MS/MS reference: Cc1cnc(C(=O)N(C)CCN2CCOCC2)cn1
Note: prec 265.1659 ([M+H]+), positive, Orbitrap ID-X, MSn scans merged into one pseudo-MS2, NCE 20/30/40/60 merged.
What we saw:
52.0182: 92 <C3H2N+>, 66.0337: 252 <C4H4N+>, 93.0447: 24 <C5H5N2+>, 111.0552: 595 <C5H7N2O+>, 139.0502: 94
178.0976: 999 <C9H12N3O+>, 265.1663: 56 <C13H21N4O2+>
